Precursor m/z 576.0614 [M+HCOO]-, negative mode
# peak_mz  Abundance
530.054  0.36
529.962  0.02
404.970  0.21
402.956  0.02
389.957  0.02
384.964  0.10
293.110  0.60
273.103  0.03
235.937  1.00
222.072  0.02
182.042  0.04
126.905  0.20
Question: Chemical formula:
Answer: C21H21F3IN3O2
Question: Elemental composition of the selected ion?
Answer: C22H22F3IN3O4-
Question: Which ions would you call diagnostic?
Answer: 126.905 = iodide
Question: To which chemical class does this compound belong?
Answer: Benzene and substituted derivatives / Benzoic acids and derivatives
Question: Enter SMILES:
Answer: O=C(c1ccc(F)c(F)c1Nc1ccc(I)cc1F)N1CC(O)(C2CCCCN2)C1
Question: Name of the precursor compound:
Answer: Cobimetinib
Question: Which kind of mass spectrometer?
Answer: Orbitrap ID-X
Question: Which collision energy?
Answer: 20% (normalized)
